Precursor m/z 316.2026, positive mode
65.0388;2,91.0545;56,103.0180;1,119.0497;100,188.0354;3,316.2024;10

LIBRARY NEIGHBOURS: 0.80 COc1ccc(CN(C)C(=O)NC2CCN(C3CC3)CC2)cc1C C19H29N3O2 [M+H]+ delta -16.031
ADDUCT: [M+H]+
CANDIDATE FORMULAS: C18H25N3O2 (+2.1 ppm), C16H30NO3P (-3.2 ppm), C17H30ClNO2 (-3.8 ppm), C13H25F4N3O (+6.2 ppm); 18 CHNOPSFCl formulas within 10 ppm
FORMULA: C18H25N3O2
FRAGMENTS: 119.0497 C8H7O+, 91.0545 C7H7+
SMILES: Cc1ccccc1C(=O)N1CCN2C(=O)N(CC(C)C)CC2C1
NAME: 7-(2-methylbenzoyl)-2-(2-methylpropyl)-octahydroimidazo[1,5-a]pyrazin-3-one
INSTRUMENT: Bruker timsTOF Pro 2
COLLISION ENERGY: stepped 20/40/60 eV
CCS: 179.6
